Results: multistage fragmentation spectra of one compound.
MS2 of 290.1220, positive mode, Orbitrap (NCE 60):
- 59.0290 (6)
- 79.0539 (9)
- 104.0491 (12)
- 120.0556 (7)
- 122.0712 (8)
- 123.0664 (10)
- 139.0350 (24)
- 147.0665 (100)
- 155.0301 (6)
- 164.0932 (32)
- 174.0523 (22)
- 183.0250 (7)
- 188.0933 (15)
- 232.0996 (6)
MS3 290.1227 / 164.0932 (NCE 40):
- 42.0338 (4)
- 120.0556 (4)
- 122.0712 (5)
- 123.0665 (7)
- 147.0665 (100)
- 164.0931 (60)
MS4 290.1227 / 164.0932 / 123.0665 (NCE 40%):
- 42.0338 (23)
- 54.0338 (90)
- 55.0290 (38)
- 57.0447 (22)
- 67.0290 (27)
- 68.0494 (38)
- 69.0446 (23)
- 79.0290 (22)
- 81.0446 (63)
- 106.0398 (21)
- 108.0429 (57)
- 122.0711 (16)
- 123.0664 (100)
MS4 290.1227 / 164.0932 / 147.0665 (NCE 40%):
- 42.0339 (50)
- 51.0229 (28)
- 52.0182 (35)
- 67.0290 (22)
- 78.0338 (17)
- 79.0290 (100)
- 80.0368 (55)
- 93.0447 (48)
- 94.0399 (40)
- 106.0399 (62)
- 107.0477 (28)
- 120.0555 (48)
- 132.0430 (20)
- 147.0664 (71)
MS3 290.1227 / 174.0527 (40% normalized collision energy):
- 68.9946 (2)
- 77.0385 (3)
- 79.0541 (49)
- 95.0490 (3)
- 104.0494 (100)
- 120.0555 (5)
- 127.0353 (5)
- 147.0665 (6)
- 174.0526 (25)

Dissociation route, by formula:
C11H15F3N5O+, minus C4H5F3O gives C7H10N5+, minus C2H3N gives C5H7N4+
C11H15F3N5O+, minus C4H5F3O gives C7H10N5+, minus H3N gives C7H7N4+
Give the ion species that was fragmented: [M+H]+. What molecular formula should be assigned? C11H14F3N5O. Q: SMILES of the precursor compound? Cc1nc(NC(CO)CC(F)(F)F)c2cnn(C)c2n1.
